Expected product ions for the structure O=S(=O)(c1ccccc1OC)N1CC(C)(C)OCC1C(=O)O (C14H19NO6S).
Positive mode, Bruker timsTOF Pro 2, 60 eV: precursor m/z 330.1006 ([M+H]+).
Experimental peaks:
S [above 30% of base peak]: [77.0393,82.0658,84.0818,97.0115]
M [5-30%]: [79.0549,86.0970,92.0261,94.0657,96.0816,110.0610,114.0919,125.0062,128.0715]
W [below 5%]: [80.0498,95.0503,137.0071]
